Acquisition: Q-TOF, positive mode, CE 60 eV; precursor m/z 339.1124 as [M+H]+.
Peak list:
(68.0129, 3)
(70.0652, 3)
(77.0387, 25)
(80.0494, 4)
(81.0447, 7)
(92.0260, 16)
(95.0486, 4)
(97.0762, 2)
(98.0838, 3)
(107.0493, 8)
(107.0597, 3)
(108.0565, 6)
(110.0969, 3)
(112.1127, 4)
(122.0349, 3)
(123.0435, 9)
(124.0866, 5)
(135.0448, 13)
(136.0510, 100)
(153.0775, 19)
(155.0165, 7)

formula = C14H18N4O4S
smiles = COc1ccc(S(=O)(=O)Nc2c(C(C)C)n[nH]c2C(N)=O)cc1
